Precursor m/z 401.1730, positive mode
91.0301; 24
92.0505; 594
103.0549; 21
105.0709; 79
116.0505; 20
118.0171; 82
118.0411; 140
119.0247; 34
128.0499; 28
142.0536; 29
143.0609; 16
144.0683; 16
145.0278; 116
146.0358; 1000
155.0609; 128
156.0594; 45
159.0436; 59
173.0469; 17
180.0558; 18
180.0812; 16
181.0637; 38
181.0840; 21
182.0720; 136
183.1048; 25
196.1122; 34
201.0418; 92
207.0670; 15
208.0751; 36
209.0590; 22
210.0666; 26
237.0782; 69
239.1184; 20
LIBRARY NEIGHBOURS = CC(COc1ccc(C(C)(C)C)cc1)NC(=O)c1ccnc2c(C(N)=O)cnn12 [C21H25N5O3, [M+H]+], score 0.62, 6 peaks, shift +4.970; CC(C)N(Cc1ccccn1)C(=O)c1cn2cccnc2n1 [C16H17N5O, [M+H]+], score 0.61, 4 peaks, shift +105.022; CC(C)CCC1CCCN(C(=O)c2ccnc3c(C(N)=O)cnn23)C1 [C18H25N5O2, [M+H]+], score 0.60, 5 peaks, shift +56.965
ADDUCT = [M+H]+
CANDIDATE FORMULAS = C22H20N6O2 (+2.4 ppm), C24H26F2OS (-3.8 ppm), C19H24N6O2S (-6.1 ppm), C13H25F5N2O6 (+6.1 ppm); 122 CHNOPSFCl formulas within 10 ppm
FORMULA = C22H20N6O2
FRAGMENTS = 146.0358 C7H4N3O+, 118.0411 C6H4N3+, 92.0505 C6H6N+
RDBE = 16
SMILES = NC(=O)c1cnn2c(C(=O)N(CCc3ccccc3)Cc3cccnc3)ccnc12
INSTRUMENT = Bruker timsTOF Pro 2
COLLISION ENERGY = 60 eV
CCS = 197.6
